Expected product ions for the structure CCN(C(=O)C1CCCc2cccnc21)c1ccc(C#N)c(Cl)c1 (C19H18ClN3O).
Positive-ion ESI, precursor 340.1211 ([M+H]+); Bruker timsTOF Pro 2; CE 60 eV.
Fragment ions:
89.040:2, 90.047:3, 105.070:2, 115.055:5, 117.058:100, 130.066:16, 132.081:62
CCS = 183.0
